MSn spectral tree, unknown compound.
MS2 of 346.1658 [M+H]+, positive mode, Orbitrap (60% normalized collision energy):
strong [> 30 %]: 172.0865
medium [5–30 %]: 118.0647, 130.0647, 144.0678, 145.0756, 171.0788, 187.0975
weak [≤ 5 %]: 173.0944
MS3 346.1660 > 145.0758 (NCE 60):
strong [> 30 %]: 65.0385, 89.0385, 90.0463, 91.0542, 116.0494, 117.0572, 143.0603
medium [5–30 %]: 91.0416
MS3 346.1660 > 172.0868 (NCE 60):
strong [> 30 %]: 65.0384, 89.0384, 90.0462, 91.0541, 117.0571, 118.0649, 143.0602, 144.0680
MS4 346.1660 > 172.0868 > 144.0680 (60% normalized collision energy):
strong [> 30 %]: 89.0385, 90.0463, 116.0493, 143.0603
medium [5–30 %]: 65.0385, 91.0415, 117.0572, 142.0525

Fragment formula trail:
C20H20N5O+ -(C11H11N3O)-> C9H9N2+
C20H20N5O+ -(C10H10N2O)-> C10H10N3+ -(CH2N)-> C9H8N2+
{"formula": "C20H19N5O", "smiles": "Cn1nccc1-c1ccc(CNC(=O)Cn2ccc3ccccc32)cn1"}
